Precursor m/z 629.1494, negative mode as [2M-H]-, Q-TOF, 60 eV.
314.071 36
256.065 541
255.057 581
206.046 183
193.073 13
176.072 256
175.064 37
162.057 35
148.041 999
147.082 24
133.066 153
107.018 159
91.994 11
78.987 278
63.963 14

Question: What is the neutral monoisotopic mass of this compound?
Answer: 315.0777
Question: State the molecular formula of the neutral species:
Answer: C13H17NO6S
Question: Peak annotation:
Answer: 256.065 C11H14NO4S-, 148.041 C8H6NO2-, 78.987 CH3O2S-
Question: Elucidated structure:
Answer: Cc1cc(OCC(=O)O)ccc1NC(=O)C(C)S(C)(=O)=O
